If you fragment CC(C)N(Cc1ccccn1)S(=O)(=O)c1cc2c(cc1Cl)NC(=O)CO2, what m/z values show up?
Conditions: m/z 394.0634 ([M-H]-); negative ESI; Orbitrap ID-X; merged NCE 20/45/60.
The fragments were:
114.9831 6
119.0014 2
145.0170 3
152.9989 3
154.0066 2
180.9937 100
182.0018 3
196.9886 31
394.0632 84
